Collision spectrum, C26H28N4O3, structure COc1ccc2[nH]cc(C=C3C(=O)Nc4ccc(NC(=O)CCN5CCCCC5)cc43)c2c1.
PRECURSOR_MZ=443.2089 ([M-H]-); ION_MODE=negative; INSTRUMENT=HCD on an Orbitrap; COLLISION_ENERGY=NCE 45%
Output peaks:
- 289.085   100
- 290.093   2 (C17H12N3O2-)
- 301.097   19 (C19H13N2O2-)
- 302.105   9 (C19H14N2O2-)
- 316.071   77 (C18H10N3O3-)
- 331.095   3 (C19H13N3O3-)
- 343.095   11 (C20H13N3O3-)
- 344.103   15 (C20H14N3O3-)
- 345.110   16 (C20H15N3O3-)
- 358.118   9 (C21H16N3O3-)
- 428.183   16 (C25H24N4O3-)
- 443.207   25 (C26H27N4O3-)
